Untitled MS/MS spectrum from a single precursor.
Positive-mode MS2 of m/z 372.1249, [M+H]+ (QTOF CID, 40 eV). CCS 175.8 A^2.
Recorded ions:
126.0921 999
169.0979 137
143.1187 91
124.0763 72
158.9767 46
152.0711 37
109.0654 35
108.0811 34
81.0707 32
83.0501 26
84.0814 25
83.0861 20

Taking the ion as [M+H]+, the neutral mass is 372.1249 - 1.0073 = 371.1176 Da.
Formula: C17H23Cl2N3O2, +2.4 ppm, RDBE 7 (one of 105 candidates at 10 ppm).
Formulas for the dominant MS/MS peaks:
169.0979 C8H13N2O2+, loss of C9H11Cl2N
158.9767 C7H5Cl2+, loss of C10H19N3O2
152.0711 C8H10NO2+, loss of C9H14Cl2N2
143.1187 C7H15N2O+, loss of C10H9Cl2NO
126.0921 C7H12NO+, loss of C10H12Cl2N2O
124.0763 C7H10NO+, loss of C10H14Cl2N2O
109.0654 C7H9O+, loss of C10H15Cl2N3O
Verdict: CC(CNC(=O)N1CCCC(CC(N)=O)C1)c1c(Cl)cccc1Cl (formula C17H23Cl2N3O2).
